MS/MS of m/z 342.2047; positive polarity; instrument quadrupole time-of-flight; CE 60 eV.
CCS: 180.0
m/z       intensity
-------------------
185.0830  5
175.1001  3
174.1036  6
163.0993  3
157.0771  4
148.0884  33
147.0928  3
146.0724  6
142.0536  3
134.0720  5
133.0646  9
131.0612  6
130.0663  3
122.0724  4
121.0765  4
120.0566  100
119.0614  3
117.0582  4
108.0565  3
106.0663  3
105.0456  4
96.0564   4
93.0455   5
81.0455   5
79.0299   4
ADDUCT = [M+H]+
FORMULA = C17H23N7O
SMILES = Cc1nc(C(=O)N(C)C)nc(N2CCC(Nc3ncccn3)C2)c1C
NAME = N,N,4,5-tetramethyl-6-[(3R)-3-[(pyrimidin-2-yl)amino]pyrrolidin-1-yl]pyrimidine-2-carboxamide
